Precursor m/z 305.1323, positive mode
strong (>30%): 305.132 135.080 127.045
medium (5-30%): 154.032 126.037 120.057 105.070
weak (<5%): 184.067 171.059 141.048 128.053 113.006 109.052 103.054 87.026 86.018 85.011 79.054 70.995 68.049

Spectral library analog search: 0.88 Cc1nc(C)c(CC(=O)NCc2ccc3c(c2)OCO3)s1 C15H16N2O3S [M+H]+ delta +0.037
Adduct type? [M+H]+
What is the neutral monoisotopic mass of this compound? 304.1245
Candidate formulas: C11H23F2O5P (-0.3 ppm), C9H20N8S2 (-0.7 ppm), C10H19F3N2O5 (+1.4 ppm), C16H20N2O2S (+1.6 ppm), C15H25ClO2S (-4.5 ppm); 21 CHNOPSFCl formulas within 5 ppm
Which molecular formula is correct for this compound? C16H20N2O2S
Which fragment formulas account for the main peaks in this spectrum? 154.032 C7H8NOS+, 135.080 C9H11O+, 127.045 C6H9NS+, 126.037 C6H8NS+, 105.070 C8H9+
Assign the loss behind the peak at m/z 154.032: C9H13NO
Give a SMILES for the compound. COc1ccc(CCNC(=O)Cc2sc(C)nc2C)cc1
Instrument: Orbitrap ID-X
Which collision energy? stepped or merged NCE 20/45/60
